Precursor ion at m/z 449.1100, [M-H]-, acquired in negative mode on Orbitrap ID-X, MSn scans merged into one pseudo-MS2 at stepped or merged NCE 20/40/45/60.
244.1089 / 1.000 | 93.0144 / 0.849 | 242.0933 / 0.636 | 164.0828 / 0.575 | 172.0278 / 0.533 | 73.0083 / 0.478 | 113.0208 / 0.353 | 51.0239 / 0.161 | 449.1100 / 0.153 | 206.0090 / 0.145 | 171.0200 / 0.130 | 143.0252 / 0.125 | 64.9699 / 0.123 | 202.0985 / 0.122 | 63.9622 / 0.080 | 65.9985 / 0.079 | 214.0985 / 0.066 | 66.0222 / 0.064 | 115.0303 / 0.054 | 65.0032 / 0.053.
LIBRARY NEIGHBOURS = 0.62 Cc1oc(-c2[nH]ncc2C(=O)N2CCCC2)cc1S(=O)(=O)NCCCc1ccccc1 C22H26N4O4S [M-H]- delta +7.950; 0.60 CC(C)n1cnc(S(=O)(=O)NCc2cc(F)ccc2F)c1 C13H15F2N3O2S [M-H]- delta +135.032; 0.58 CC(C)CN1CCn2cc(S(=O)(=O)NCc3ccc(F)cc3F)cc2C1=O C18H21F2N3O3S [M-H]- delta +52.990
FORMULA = C20H20F2N4O4S
FRAGMENTS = 244.1089 C13H14N3O2-, 242.0933 C13H12N3O2-, 172.0278 C9H4N2O2-, 164.0828 C8H10N3O-, 93.0144 C6H2F-
GROUPS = amide; sulfonamide; benzene ring; pyrrolidine; furan; pyrazole; aryl fluoride
SMILES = C1CCN(C(=O)c2cn[nH]c2-c2cc(S(=O)(=O)NCc3cc(F)ccc3F)c(C)o2)C1
NAME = N-[(2,5-DIFLUOROPHENYL)METHYL]-2-METHYL-5-[4-(PYRROLIDINE-1-CARBONYL)-1H-PYRAZOL-5-YL]FURAN-3-SULFONAMIDE
